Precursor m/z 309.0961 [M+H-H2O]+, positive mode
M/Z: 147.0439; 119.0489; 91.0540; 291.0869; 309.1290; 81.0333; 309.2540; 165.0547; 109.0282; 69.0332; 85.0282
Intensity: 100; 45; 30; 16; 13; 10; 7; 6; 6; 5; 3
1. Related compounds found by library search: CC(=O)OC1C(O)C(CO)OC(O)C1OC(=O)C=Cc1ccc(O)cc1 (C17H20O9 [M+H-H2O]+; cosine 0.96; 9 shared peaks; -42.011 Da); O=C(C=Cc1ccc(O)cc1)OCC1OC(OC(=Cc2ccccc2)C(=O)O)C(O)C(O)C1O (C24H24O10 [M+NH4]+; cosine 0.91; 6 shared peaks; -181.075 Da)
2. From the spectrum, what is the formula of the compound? C15H18O8
3. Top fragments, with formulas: 291.0869 C15H15O6+, 147.0439 C9H7O2+, 119.0489 C8H7O+, 91.0540 C7H7+, 81.0333 C5H5O+
4. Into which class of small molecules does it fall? Phenylpropanoids and polyketides > Cinnamic acids and derivatives > Hydroxycinnamic acids and derivatives
5. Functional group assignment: ester; phenol; alcohol; glycoside; benzene ring
6. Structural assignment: O=C(C=Cc1ccccc1O)OC1OC(CO)C(O)C(O)C1O
7. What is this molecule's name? beta-D-Glucopyranose, 1-O-[(2E)-3-(2-hydroxyphenyl)-1-oxo-2-propen-1-yl]-
8. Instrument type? Orbitrap ID-X
9. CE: NCE 20/30/60 merged
